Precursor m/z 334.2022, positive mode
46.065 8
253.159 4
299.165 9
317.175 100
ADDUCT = [M+NH4]+
NEUTRAL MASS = 316.1675
CANDIDATE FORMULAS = C10H18F2N10 (-0.1 ppm), C19H24O4 (+2.9 ppm), C13H26F2O6 (-4.3 ppm); 15 CHNOPSFCl formulas within 5 ppm
FORMULA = C19H24O4
PRECURSOR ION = C19H28NO4+
FRAGMENTS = 317.175 C19H25O4+, 299.165 C19H23O3+, 253.159 C18H21O+
GROUPS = lactone; alcohol
SMILES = C1(C)(C)CCCC2=C1C(=O)OC(=O)C1=CC(C)(C=C)CCC12O
INSTRUMENT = Orbitrap ID-X
COLLISION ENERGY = 15% (normalized)
